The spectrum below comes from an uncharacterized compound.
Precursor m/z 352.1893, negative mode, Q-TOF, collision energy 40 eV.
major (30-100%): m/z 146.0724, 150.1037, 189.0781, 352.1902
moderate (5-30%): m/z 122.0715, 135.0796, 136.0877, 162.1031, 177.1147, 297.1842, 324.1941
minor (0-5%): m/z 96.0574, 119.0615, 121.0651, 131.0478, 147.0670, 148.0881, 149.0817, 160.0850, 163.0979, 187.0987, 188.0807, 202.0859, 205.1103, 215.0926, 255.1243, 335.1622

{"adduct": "[M-H]-", "neutral_mass": "353.1964", "precursor_ion": "C18H22N7O-", "fragments": "189.0781 C9H9N4O-, 150.1037 C8H12N3-, 146.0724 C8H8N3-", "formula": "C18H23N7O", "rdbe": "11", "groups": "amide, pyridine, piperidine, pyrazole", "smiles": "n1[nH]c(CC)nc1C1CCN(C(=O)c2cc(C)nc3c2cnn3C)CC1", "name": "1-{1,6-dimethyl-1H-pyrazolo[3,4-b]pyridine-4-carbonyl}-4-(5-ethyl-1H-1,2,4-triazol-3-yl)piperidine"}
